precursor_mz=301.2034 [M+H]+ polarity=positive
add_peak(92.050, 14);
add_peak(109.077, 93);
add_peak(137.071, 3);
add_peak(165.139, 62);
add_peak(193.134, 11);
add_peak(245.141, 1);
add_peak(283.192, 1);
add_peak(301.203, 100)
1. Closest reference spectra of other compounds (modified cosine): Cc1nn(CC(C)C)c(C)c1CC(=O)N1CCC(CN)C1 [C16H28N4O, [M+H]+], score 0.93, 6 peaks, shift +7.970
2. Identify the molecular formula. C17H24N4O
3. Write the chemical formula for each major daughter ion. 193.134 C11H17N2O+, 165.139 C10H17N2+, 109.077 C6H9N2+, 92.050 C6H6N+
4. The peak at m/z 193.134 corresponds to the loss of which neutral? C6H8N2
5. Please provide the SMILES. Cc1nn(CC(C)C)c(C)c1CC(=O)NCc1ccccn1
6. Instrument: Bruker timsTOF Pro 2
7. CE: stepped 20/40/60 eV
8. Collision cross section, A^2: 179.7
